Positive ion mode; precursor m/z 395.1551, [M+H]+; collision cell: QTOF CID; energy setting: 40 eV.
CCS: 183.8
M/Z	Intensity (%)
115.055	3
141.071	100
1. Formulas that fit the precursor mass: C21H22N4O2S (+3.7 ppm), C10H28ClFN8OS2 (-5.5 ppm), C10H24F2N6O6S (+8.2 ppm); 140 CHNOPSFCl formulas within 10 ppm
2. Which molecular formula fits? C21H22N4O2S
3. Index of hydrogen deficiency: 13
4. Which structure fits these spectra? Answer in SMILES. NC(=O)N1CCC(C(=O)N=c2sccn2Cc2cccc3ccccc23)CC1
